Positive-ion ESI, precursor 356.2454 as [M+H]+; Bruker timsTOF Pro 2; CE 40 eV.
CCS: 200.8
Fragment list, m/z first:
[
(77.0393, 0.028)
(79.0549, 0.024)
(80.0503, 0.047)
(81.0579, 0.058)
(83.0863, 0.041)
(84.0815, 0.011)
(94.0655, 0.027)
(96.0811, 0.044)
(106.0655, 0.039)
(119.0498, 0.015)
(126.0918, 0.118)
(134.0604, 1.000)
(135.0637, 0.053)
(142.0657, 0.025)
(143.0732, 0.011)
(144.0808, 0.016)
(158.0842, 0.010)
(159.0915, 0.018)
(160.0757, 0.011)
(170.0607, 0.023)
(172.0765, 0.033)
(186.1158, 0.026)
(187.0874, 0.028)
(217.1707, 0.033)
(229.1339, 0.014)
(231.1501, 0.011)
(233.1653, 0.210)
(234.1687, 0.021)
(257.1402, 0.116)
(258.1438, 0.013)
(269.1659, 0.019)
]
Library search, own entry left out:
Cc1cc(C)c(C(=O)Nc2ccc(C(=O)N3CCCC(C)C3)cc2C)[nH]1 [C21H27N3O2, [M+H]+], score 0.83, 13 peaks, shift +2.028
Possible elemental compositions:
C20H29N5O (+2.6 ppm), C20H37NS2 (+3.9 ppm), C15H35FN3O3P (-5.3 ppm), C15H29F4N5 (+6.2 ppm); 17 CHNOPSFCl formulas within 10 ppm
Candidate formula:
C20H29N5O
Precursor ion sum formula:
C20H30N5O+
From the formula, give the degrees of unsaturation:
9
Enter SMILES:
Cc1cc(C(=O)N2CCC(C)CC2)ccc1NCc1cn(C(C)C)nn1
